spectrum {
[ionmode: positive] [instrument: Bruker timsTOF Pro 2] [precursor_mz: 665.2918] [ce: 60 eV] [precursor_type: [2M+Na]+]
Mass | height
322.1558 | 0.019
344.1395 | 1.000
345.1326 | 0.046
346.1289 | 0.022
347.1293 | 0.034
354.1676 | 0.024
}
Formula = C16H23N3O2S
